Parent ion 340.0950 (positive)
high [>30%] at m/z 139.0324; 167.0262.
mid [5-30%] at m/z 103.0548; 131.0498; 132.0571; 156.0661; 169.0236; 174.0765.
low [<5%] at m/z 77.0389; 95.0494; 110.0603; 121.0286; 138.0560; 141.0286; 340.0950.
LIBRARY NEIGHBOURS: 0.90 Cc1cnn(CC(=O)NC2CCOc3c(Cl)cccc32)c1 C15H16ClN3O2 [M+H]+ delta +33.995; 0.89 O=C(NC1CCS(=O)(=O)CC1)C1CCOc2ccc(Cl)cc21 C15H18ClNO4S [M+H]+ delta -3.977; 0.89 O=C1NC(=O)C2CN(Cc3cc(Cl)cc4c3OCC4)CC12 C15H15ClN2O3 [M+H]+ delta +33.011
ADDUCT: [M+H]+
CANDIDATE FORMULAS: C16H18ClNO5 (+1.1 ppm), C7H17ClF3N7OS (+6.3 ppm), C16H19Cl2N3O (-8.2 ppm), C11H15F6NO4 (-8.3 ppm); 84 CHNOPSFCl formulas within 10 ppm
FORMULA: C16H18ClNO5
FRAGMENTS: 174.0765 C7H12NO4+; 167.0262 C9H8ClO+; 156.0661 C7H10NO3+; 139.0324 C8H8Cl+; 138.0560 C7H8NO2+; 131.0498 C9H7O+; 103.0548 C8H7+; 77.0389 C6H5+
SMILES: O=C(NC1CCOc2c(Cl)cccc21)C1=CC(O)C(O)C(O)C1
INSTRUMENT: Bruker timsTOF Pro 2
COLLISION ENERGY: stepped 20/40/60 eV
CCS: 181.4
